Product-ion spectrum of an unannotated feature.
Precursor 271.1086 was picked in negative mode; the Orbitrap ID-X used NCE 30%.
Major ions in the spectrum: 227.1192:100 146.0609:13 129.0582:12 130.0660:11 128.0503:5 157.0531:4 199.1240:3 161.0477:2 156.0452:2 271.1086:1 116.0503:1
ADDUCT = [M-H]-
FORMULA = C15H16N2O3
SMILES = O=C(O)c1cn(CC(=O)N2CCCC2)c2ccccc12
